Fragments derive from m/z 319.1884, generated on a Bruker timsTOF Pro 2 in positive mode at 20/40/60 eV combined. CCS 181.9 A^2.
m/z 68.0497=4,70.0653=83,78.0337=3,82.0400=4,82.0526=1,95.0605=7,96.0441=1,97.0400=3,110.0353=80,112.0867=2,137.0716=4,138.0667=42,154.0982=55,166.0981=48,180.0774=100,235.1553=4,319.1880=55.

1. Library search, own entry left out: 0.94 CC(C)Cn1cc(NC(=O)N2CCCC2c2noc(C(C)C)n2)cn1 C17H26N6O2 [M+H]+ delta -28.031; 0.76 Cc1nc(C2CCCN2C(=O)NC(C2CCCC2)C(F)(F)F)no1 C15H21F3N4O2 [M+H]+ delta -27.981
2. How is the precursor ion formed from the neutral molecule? [M+H]+
3. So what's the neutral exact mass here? 318.1804
4. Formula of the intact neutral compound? C15H22N6O2
5. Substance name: 2-(5-methyl-1,2,4-oxadiazol-3-yl)-N-[1-(2-methylpropyl)-1H-pyrazol-4-yl]pyrrolidine-1-carboxamide
6. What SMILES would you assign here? N1(C(=O)Nc2cnn(CC(C)C)c2)CCCC1c1noc(C)n1
